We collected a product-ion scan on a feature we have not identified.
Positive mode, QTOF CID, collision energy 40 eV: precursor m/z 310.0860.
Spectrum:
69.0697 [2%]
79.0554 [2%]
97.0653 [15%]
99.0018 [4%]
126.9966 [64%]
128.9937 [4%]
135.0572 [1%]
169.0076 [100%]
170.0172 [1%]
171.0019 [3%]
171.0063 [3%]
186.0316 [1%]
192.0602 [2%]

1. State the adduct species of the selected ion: [M+H-NH3]+
2. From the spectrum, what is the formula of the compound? C13H18N4O4S
3. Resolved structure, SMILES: CC(=O)Nc1nc(C(=O)NCC2(C(N)=O)CCOCC2)cs1
